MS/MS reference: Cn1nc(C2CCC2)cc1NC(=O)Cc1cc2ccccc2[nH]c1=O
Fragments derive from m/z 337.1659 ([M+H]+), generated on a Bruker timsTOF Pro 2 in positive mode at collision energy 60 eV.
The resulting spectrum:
strong (>30%): 124.087 130.065 158.060
medium (5-30%): 103.055 115.055 128.050
weak (<5%): 77.039 80.050 83.061 109.064 152.119 156.045
